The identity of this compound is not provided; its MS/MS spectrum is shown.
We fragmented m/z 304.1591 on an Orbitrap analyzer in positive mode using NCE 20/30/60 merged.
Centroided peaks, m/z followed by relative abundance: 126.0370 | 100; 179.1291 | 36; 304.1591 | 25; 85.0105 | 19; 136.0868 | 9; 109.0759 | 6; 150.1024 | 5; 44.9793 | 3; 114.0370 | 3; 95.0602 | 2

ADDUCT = [M+H]+
FRAGMENTS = 179.1291 C9H15N4+; 136.0868 C7H10N3+; 126.0370 C6H8NS+
FORMULA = C15H21N5S
SMILES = Cc1nc(C)c(CN2CCN(c3ncncc3C)CC2)s1
